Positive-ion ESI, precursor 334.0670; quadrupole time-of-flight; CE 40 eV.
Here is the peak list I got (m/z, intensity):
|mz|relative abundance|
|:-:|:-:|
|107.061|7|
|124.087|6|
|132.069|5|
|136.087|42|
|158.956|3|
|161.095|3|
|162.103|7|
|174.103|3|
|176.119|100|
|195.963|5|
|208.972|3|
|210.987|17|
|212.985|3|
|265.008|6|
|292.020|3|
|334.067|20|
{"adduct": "[M+H]+", "neutral_mass": "333.0589", "formula": "C14H16BrN5", "smiles": "Cc1cc(C)nc(N2CCCC2c2ncc(Br)cn2)n1"}
